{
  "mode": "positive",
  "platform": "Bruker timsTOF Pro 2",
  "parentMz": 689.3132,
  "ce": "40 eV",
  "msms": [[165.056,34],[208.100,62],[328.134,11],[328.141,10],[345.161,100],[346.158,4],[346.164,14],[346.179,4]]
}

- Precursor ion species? [2M+H]+
- Enter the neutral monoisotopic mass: 344.1536
- Precursor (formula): C38H43F2N4O6+
- Assign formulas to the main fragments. 345.161 C19H22FN2O3+; 328.134 C19H19FNO3+
- How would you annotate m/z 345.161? C19H22FN2O3+
- Which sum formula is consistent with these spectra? C19H21FN2O3
- How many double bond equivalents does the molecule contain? 10
- Functional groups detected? amide, methoxy, secondary amine, benzene ring, piperazine, aryl fluoride
- Molecular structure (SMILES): COc1cc(OC)cc(C(=O)N2CCNCC2c2cccc(F)c2)c1
- Proposed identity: 1-(3,5-dimethoxybenzoyl)-2-(3-fluorophenyl)piperazine
